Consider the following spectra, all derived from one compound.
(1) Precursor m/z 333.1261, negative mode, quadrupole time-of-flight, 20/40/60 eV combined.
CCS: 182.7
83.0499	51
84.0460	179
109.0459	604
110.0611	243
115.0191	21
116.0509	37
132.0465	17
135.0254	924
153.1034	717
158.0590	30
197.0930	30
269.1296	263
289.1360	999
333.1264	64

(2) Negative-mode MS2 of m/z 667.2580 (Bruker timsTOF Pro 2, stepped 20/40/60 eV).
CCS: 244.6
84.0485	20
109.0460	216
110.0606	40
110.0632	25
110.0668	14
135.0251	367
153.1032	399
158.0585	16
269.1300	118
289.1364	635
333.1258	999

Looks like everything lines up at 334.1334 from 333.1261 as [M-H]-, 334.1326 from 667.2580 as [2M-H]- neutral.
Best-fit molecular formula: C17H19FN2O4. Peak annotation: from the [2M-H]- precursor, 333.1258 C17H18FN2O4-, 269.1300 C16H17N2O2-, 153.1032 C8H13N2O-, 135.0251 C8H4FO-, 109.0460 C7H6F-. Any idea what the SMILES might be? O=C(Cc1ccccc1F)N1CCN(C(=O)C2(C(=O)O)CC2)CC1.
